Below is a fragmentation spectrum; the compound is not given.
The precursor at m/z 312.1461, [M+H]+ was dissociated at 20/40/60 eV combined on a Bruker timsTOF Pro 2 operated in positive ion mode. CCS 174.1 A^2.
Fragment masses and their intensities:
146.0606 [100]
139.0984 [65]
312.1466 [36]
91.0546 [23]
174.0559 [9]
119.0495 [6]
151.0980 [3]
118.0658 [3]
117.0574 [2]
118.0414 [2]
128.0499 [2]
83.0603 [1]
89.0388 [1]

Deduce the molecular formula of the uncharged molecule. C16H17N5O2
Compound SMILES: Cn1c(NC(=O)CN2Cc3ccccc3C2=O)nnc1C1CC1
Compound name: N-(5-cyclopropyl-4-methyl-4H-1,2,4-triazol-3-yl)-2-(1-oxo-2,3-dihydro-1H-isoindol-2-yl)acetamide
